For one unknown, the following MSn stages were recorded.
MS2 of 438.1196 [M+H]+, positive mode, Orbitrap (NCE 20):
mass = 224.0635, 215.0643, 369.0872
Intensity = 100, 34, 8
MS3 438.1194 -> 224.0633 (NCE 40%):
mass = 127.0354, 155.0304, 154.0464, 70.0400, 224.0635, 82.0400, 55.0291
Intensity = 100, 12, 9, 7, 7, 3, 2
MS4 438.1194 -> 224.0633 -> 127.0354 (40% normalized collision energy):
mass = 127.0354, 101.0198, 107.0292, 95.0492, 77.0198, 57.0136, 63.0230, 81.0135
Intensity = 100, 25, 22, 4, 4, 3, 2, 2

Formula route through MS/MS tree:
C22H18F2N5OS+ -(C12H10N2S)-> C10H8F2N3O+ -(C3H3N3O)-> C7H5F2+
FORMULA: C22H17F2N5OS
SMILES: c1c(F)ccc(C(O)(Cn2cncn2)C(C)c2nc(-c3ccc(C#N)cc3)cs2)c1F
NAME: Ravuconazole
